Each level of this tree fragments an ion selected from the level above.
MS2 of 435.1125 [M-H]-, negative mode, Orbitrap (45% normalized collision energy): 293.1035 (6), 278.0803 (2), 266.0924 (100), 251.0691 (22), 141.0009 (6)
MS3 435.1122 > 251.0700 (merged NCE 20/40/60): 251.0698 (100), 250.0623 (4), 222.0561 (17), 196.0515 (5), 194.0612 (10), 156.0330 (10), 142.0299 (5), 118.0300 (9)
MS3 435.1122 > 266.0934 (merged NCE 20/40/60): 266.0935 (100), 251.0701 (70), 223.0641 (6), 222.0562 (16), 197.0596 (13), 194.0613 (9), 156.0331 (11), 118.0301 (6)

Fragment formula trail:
C22H19N4O4S- -(C8H10NO2S)-> C14H9N3O2-
C22H19N4O4S- -(C7H7NO2S)-> C15H12N3O2-
- From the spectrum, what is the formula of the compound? C22H20N4O4S
- What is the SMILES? COc1ccc(-c2cc3nc4c(c(=O)n3[nH]2)CN(S(=O)(=O)c2ccccc2)CC4)cc1
